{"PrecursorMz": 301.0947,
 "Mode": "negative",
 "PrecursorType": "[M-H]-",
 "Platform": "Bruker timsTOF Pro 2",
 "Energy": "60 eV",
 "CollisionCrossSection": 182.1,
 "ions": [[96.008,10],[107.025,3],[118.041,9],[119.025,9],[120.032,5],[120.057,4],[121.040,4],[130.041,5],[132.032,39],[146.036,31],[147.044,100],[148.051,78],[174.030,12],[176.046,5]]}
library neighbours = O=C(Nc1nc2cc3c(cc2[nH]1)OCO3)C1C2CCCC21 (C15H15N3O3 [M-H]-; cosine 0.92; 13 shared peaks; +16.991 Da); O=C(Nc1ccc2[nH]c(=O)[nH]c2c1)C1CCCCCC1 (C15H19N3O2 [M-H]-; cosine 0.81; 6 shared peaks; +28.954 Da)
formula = C14H14N4O4
fragments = 174.030 C8H4N3O2-; 148.051 C7H6N3O-; 146.036 C7H4N3O-
smiles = NC(=O)C1CCC1C(=O)Nc1nc2cc3c(cc2[nH]1)OCO3
